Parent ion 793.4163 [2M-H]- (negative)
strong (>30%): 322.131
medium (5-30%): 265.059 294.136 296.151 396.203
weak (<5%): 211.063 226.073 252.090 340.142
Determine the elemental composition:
C21H27N5O3
Proposed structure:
CC(C)CC(Nc1nc2c(cnn2-c2ccccc2)c(=O)[nH]1)C(=O)OC(C)(C)C
Compound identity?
tert-butyl (2R)-4-methyl-2-({4-oxo-1-phenyl-1H,4H,5H-pyrazolo[3,4-d]pyrimidin-6-yl}amino)pentanoate
Instrument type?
Bruker timsTOF Pro 2
Energy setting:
60 eV
CCS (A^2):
286.4
